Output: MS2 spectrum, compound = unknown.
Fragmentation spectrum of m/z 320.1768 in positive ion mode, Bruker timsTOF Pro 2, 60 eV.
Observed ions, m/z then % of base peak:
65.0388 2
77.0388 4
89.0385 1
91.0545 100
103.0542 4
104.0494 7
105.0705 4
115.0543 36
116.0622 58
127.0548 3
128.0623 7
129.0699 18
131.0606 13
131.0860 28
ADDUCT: [M+H]+
FORMULA: C20H21N3O
SMILES: C(c1nc2ccccc2[nH]1)N(C)C(=O)C1(c2cccc(C)c2)CC1
NAME: N-[(1H-1,3-benzodiazol-2-yl)methyl]-N-methyl-1-(3-methylphenyl)cyclopropane-1-carboxamide
